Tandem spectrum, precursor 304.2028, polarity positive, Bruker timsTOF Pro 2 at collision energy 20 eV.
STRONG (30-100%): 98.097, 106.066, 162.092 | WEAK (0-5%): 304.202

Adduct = [M+H]+
Neutral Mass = 303.1947
Formula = C17H25N3O2
Precursor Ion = C17H26N3O2+
Groups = amide, primary amine, benzene ring
Smiles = O=C(NCc1ccc(C(=O)NCC)cc1)C1(N)CCCCC1
Name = 4-{[(1-aminocyclohexyl)formamido]methyl}-N-ethylbenzamide
